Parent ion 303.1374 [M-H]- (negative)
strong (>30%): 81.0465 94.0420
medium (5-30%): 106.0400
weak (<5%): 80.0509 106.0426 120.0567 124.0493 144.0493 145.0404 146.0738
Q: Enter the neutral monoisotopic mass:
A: 304.1448
Q: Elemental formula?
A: C14H17FN6O
Q: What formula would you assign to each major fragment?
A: 120.0567 C6H6N3-; 106.0400 C5H4N3-; 80.0509 C5H6N-
Q: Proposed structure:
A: Cc1nc(C(=O)NCC2CC(F)CN2c2cccnn2)c[nH]1
Q: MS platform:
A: Bruker timsTOF Pro 2
Q: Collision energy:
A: 60 eV
Q: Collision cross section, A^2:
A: 176.1
